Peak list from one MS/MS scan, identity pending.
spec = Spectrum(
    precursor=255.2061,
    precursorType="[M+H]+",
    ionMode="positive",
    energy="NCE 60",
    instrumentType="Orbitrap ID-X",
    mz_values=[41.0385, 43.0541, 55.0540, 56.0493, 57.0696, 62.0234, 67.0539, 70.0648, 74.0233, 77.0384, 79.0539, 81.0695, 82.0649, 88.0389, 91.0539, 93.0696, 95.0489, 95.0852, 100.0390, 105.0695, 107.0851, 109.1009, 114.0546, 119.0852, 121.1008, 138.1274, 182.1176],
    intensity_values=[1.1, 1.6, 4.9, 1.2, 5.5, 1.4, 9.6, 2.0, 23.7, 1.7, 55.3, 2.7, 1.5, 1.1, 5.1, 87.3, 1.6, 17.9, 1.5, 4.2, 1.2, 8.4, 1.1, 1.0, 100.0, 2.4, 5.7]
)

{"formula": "C14H26N2O2", "smiles": "CC(C)(C)OC(=O)NCC12CCC(N)(CC1)CC2"}
